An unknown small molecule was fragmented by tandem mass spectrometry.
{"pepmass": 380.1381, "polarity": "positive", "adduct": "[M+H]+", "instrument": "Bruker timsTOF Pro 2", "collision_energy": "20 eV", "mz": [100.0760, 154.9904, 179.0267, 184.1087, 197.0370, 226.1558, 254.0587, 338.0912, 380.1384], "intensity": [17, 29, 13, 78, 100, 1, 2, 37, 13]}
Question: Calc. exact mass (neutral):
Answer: 379.1299
Question: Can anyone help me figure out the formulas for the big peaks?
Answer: 338.0912 C15H17ClN3O4+, 197.0370 C10H10ClO2+, 184.1087 C8H14N3O2+, 154.9904 C7H4ClO2+, 100.0760 C5H10NO+
Question: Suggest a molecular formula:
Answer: C18H22ClN3O4
Question: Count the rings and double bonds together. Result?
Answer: 9
Question: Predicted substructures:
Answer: amide; methoxy; benzene ring; pyrrolidine; aryl chloride
Question: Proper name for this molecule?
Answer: 5-[(2R,4S)-1-[5-chloro-2-(propan-2-yloxy)benzoyl]-4-methoxypyrrolidin-2-yl]-3-methyl-1,2,4-oxadiazole
Question: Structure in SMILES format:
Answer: COC1CC(c2nc(C)no2)N(C(=O)c2cc(Cl)ccc2OC(C)C)C1
